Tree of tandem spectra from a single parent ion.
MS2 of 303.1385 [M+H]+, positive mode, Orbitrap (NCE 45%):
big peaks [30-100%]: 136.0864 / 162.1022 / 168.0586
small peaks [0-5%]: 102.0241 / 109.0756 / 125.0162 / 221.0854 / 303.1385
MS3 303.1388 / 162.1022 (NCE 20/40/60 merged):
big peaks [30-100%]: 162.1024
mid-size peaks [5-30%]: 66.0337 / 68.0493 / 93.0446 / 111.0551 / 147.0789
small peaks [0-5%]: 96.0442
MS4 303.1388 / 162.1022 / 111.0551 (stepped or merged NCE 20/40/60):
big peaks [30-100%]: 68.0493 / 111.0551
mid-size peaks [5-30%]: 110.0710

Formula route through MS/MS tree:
C14H19N6S+, minus C5H7N3S gives C9H12N3+
Which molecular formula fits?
C14H18N6S
Deduced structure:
Cc1ccnc(N2CCN(c3nnc(C4CC4)s3)CC2)n1
